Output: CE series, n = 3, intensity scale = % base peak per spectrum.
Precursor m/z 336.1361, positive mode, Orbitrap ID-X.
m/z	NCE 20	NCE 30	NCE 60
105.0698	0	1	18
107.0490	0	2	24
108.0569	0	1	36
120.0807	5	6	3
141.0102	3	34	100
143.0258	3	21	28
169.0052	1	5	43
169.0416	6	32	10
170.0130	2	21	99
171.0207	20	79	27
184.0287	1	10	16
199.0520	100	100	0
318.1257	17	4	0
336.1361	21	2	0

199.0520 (C10H12ClO2+) is most intense at low collision energy but is overtaken by 141.0102 (C7H6ClO+) at high collision energy.
State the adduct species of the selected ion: [M+H]+
Candidate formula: C18H22ClNO3
Structure, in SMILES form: CCOc1c(CNCC(O)c2ccccc2)cc(Cl)cc1OC
